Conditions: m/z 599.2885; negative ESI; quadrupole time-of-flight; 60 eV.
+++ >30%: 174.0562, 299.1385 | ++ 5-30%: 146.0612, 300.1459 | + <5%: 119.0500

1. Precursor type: [2M-H]-
2. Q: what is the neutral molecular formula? C17H20N2O3
3. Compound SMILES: CC(NC(=O)CC1C=CCC1)c1ccc2c(c1)NC(=O)CO2
